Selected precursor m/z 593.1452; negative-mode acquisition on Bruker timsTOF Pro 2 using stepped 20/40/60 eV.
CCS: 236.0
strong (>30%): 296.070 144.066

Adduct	[2M-H]-
Neutral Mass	297.0768
Formula	C14H16ClNO4
Fragments	296.070 C14H15ClNO4-, 144.066 C6H10NO3-
Smiles	O=C(O)CC1COCCN1C(=O)Cc1ccc(Cl)cc1
Name	2-{4-[2-(4-chlorophenyl)acetyl]morpholin-3-yl}acetic acid
